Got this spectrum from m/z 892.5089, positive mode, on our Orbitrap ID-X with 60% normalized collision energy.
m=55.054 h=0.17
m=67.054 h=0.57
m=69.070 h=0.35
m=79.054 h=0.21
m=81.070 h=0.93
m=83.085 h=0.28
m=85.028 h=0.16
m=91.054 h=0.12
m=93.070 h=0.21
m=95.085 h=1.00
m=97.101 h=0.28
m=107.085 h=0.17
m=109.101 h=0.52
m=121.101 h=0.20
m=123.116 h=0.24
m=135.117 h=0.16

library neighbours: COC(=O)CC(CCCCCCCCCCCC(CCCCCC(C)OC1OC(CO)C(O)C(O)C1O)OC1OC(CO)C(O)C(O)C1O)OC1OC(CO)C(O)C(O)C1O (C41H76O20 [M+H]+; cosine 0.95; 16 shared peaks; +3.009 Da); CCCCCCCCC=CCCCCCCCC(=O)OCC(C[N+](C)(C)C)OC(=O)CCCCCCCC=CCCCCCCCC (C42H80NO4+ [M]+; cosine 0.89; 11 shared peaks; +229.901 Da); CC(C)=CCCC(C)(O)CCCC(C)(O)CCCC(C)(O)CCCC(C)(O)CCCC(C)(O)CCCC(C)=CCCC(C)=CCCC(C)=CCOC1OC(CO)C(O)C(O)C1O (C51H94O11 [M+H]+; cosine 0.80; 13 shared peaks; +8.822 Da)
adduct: [M+NH4]+
formula: C40H74O20
precursor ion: C40H78NO20+
fragments: 109.101 C8H13+, 95.085 C7H11+, 81.070 C6H9+, 69.070 C5H9+, 67.054 C5H7+
rdbe: 4
class: Fatty Acyls / Fatty acyl glycosides
groups: carboxylic acid; alcohol; glycoside; long alkyl chain
smiles: CC(CCCCCC(CCCCCCCCCCCC(CC(=O)O)OC1OC(CO)C(O)C(O)C1O)OC1OC(CO)C(O)C(O)C1O)OC1OC(CO)C(O)C(O)C1O
